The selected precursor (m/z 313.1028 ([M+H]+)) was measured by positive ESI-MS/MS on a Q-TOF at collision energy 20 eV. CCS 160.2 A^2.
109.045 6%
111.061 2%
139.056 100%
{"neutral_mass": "312.0944", "formula": "C14H17FN2O3S", "smiles": "C=CCNC(=O)NC(=O)CSCc1cc(F)ccc1OC", "name": "1-(2-{[(5-fluoro-2-methoxyphenyl)methyl]sulfanyl}acetyl)-3-(prop-2-en-1-yl)urea"}
